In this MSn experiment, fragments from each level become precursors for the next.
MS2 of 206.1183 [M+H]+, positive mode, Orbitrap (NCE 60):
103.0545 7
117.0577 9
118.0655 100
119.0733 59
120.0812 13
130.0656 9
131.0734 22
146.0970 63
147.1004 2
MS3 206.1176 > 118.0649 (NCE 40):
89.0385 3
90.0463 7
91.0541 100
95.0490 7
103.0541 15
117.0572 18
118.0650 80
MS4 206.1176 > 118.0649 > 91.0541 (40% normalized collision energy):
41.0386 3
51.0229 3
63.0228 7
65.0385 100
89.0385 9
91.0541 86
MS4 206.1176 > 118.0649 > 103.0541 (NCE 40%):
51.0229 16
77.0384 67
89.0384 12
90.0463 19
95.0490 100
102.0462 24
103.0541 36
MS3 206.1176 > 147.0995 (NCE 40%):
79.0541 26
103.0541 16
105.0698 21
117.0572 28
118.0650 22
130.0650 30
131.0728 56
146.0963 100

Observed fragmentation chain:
C12H16NO2+ -(C4H8O2)-> C8H8N+ -(CHN)-> C7H7+
C12H16NO2+ -(C4H8O2)-> C8H8N+ -(HN)-> C8H7+
{"formula": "C12H15NO2", "smiles": "CC(CC(=O)O)N1CCc2ccccc21"}
